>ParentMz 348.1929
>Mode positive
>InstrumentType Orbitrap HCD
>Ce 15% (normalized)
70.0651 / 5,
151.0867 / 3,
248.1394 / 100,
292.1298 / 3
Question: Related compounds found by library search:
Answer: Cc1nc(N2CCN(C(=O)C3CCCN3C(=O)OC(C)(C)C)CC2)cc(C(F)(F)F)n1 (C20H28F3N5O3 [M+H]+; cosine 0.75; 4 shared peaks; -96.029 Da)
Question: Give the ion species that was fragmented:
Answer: [M+H]+
Question: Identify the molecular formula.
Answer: C18H25N3O4
Question: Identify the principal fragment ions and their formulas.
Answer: 248.1394 C13H18N3O2+; 70.0651 C4H8N+
Question: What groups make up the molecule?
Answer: amide, carbamate, pyridine, pyrrolidine
Question: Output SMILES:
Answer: CC(C)(C)OC(=O)N1CCCC1C(=O)N1CC(Oc2cccnc2)C1
